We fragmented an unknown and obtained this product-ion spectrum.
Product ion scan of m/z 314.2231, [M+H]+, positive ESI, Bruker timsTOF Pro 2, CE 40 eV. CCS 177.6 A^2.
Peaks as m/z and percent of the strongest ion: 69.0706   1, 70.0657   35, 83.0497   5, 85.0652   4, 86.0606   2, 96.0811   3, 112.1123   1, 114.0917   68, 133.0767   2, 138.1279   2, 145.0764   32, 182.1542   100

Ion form [M+H]+; neutral M computed as 314.2231 - 1.0073 = 313.2158.
How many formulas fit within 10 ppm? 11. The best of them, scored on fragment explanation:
C19H27N3O +1.3 ppm, 100%
C16H28FN3O2 -2.3 ppm, 86%
C17H32NO2P -4.0 ppm, 86%
We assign C19H27N3O, which fits the MS/MS peaks best (+1.3 ppm; RDBE = 8).
Top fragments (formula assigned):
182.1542 C11H20NO+, loss of C8H8N2
145.0764 C9H9N2+, loss of C10H19NO
114.0917 C6H12NO+, loss of C13H16N2
83.0497 C5H7O+, loss of C14H21N3
70.0657 C4H8N+, loss of C15H20N2O
Final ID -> c1cccc2c1nc(CN(CC1CCCO1)C1CCCC1)n2C | C19H27N3O
